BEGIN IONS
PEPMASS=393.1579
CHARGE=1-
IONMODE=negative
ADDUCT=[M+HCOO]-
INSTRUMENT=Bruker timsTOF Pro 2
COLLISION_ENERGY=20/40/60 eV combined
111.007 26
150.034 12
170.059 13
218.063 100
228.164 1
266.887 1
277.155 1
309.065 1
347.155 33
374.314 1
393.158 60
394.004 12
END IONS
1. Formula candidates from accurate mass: C17H21FN4O3 (-0.2 ppm), C15H23F3N4S (+0.4 ppm), C15H26FN2O4P (-5.0 ppm), C13H17FN10O (+7.5 ppm), C17H21F5N2 (-8.0 ppm); 60 CHNOPSFCl formulas within 10 ppm
2. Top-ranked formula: C17H21FN4O3
3. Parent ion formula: C18H22FN4O5-
4. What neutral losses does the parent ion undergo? CH2O2 (formic acid from the adduct) to 347.155
5. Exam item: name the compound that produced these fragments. 1-(2-ethoxy-3-fluorobenzoyl)-3-[(1H-1,2,3-triazol-1-yl)methyl]piperidin-3-ol
6. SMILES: CCOc1c(F)cccc1C(=O)N1CCCC(O)(Cn2ccnn2)C1
